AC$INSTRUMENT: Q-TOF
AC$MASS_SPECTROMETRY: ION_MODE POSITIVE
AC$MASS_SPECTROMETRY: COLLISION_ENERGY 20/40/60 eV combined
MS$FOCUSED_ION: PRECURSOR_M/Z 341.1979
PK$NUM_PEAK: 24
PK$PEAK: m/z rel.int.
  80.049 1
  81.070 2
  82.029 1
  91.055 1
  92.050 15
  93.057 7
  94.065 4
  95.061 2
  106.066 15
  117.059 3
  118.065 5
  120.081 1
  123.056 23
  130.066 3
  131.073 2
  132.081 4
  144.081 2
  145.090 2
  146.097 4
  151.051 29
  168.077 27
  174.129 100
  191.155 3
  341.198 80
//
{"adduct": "[M+H]+", "candidate_formulas": "C19H24N4O2 (+2.1 ppm), C15H30ClFN2O3 (-6.7 ppm), C9H28N10S2 (-9.9 ppm); 39 CHNOPSFCl formulas within 10 ppm", "formula": "C19H24N4O2", "fragments": "174.129 C12H16N+, 168.077 C7H10N3O2+, 151.051 C7H7N2O2+", "smiles": "Cc1nc(C(=O)NC(c2cccnc2)C2CCCCC2)c(=O)[nH]c1C"}
